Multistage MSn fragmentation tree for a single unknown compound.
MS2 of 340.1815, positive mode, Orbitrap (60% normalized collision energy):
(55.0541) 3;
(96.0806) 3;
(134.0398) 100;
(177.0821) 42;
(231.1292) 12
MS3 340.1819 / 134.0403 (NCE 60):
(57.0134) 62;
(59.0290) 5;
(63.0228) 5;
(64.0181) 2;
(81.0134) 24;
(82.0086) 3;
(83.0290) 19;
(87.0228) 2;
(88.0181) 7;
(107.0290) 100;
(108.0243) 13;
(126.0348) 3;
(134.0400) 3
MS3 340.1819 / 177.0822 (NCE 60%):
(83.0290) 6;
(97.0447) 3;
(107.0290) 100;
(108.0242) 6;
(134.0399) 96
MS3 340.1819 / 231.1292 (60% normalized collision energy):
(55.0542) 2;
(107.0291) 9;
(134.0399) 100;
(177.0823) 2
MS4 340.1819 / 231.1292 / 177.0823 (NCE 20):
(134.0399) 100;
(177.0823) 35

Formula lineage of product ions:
C20H23FN3O+, minus C12H18N2O gives C8H5FN+
C20H23FN3O+, minus C10H13NO gives C10H10FN2+
C20H23FN3O+, minus C6H7NO gives C14H16FN2+, minus C4H6 gives C10H10FN2+
{"adduct": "[M+H]+", "formula": "C20H22FN3O", "smiles": "N1(Cc2ccc(C#N)cc2F)CCCC(COc2ccnc(C)c2)C1"}
